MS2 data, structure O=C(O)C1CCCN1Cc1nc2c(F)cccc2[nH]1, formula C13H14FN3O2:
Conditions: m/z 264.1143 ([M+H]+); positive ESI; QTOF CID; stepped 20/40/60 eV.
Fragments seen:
**dominant (> 30 %)** 70.0652, 100.0761, 128.0712, 149.0513, 218.1090, 264.1148
**intermediate (5–30 %)** 116.0708, 137.0513
**minor (≤ 5 %)** 82.0651, 83.0726, 102.0336, 122.0404
